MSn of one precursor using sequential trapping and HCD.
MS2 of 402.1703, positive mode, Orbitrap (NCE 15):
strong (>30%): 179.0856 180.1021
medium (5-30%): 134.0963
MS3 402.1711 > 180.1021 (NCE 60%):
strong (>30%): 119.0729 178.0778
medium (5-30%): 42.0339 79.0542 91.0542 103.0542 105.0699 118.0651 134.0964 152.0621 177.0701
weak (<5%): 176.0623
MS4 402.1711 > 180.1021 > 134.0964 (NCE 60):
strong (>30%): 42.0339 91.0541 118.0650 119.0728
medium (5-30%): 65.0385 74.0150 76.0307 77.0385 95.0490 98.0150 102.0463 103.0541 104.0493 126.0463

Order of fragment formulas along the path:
C25H24NO4+ -(C15H10O2)-> C10H14NO2+ -(CH2O2)-> C9H12N+
Adduct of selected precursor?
[M+H]+
Neutral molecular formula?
C25H23NO4
To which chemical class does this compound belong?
Amino acids, peptides, and analogues
Please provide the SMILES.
C(c1ccccc1)C(C(=O)O)N(C)C(=O)OCC1c2ccccc2-c2ccccc21
